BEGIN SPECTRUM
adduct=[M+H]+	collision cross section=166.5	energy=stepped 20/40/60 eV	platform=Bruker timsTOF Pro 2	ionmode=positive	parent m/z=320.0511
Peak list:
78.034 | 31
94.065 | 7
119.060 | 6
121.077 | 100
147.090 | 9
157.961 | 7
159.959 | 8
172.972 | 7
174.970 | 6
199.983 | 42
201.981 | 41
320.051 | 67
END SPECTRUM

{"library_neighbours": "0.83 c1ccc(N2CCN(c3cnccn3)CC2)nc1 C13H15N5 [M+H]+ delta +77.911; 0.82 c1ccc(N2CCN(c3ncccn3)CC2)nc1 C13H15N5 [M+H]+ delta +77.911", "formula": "C13H14BrN5", "fragments": "199.983 C6H7BrN3+, 121.077 C7H9N2+, 78.034 C5H4N+", "smiles": "n1cc(Br)cnc1N1CCN(c2ccccn2)CC1"}
